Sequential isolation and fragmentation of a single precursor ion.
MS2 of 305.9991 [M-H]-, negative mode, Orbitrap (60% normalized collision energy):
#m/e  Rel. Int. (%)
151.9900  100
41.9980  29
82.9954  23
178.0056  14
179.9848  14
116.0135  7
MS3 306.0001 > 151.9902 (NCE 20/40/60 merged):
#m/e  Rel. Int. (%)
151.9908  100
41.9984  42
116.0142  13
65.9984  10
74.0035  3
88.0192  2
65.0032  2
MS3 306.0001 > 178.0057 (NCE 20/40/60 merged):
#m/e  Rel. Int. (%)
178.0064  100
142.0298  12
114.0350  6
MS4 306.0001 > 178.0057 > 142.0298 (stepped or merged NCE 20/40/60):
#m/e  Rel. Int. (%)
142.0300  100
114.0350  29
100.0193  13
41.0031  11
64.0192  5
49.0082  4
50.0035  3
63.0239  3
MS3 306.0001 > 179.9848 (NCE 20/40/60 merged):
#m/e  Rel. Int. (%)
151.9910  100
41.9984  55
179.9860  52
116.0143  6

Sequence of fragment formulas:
C14H9ClNO3S- -(C7H6O2S)-> C7H3ClNO-
C14H9ClNO3S- -(C5H4O2S)-> C9H5ClNO- -(ClH)-> C9H4NO-
C14H9ClNO3S- -(C6H6OS)-> C8H3ClNO2-
{"formula": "C14H10ClNO3S", "smiles": "C1(=O)Nc2ccc(Cl)cc2C1(O)CC(=O)c1cccs1"}
